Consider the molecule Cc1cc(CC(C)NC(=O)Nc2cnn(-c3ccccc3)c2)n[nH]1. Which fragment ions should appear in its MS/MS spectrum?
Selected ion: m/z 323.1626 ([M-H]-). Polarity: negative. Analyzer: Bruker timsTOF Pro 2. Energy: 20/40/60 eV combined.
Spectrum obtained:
strong (>30%): 95.0622 [C5H7N2-] 138.1038 [C7H12N3-] 164.0832 [C8H10N3O-]
medium (5-30%): 158.0724 [C9H8N3-]
weak (<5%): 131.0613
Collision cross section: 181.1
